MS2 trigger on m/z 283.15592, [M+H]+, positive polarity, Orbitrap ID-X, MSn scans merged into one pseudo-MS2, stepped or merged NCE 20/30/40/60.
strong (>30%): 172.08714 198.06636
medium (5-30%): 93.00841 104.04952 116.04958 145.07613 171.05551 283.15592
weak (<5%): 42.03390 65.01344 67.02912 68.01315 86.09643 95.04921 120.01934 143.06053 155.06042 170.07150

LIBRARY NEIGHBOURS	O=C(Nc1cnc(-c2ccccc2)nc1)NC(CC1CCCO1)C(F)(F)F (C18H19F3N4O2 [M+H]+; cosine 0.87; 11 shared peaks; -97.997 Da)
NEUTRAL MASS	282.1481
FORMULA	C16H18N4O
FRAGMENTS	198.06636 C11H8N3O+; 172.08714 C10H10N3+; 170.07150 C10H8N3+; 120.01934 C5H2N3O+; 65.01344 C3HN2+
GROUPS	urea; benzene ring; pyrimidine
SMILES	c1(-c2ccccc2)ncc(NC(=O)NC2(C)CCC2)cn1
